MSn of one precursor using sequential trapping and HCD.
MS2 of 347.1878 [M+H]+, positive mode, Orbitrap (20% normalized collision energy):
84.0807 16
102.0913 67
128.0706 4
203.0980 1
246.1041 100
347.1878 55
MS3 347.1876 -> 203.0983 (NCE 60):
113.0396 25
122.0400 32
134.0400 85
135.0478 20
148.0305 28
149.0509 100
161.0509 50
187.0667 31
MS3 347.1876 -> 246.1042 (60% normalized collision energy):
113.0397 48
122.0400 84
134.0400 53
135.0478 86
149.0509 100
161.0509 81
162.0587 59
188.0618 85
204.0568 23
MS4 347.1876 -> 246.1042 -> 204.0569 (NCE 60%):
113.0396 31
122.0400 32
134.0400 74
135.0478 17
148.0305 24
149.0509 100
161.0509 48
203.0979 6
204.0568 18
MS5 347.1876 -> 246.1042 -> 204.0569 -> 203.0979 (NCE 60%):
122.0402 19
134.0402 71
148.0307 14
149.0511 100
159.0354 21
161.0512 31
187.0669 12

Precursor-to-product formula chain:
C18H24FN4O2+ -(C6H12N2O2)-> C12H12FN2+
C18H24FN4O2+ -(C5H11NO)-> C13H13FN3O+ -(C3H6)-> C10H7FN3O+
formula: C18H23FN4O2
smiles: CCCc1c(NC(=O)N2CCC(O)CC2)cnn1-c1cccc(F)c1
